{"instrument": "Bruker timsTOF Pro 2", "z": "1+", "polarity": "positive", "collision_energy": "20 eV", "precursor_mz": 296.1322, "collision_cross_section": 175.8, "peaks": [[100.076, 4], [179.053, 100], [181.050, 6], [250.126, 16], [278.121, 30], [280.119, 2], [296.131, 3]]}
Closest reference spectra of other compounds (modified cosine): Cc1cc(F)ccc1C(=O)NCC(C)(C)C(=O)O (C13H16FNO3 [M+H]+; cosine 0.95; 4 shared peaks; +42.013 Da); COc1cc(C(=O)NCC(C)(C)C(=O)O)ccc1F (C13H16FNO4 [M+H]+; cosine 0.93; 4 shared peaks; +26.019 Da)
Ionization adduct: [M+H]+
Chemical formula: C15H21NO3S
Annotate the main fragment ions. 278.121 C15H20NO2S+, 250.126 C14H20NOS+, 179.053 C10H11OS+, 100.076 C5H10NO+
Characteristic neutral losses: H2O (water) to 278.121; CH2O2 (formic acid (or H2O + CO)) to 250.126
Structure, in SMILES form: CCSCc1ccc(C(=O)NCC(C)(C)C(=O)O)cc1
